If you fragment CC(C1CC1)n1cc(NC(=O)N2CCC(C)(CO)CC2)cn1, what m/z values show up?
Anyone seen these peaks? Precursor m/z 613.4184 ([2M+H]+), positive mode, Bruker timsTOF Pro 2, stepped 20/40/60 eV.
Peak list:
(307.214 100)
(239.151 72)
(130.123 30)
(112.113 4)
(156.102 3)
(69.069 3)
(110.033 3)
CCS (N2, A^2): 265.4
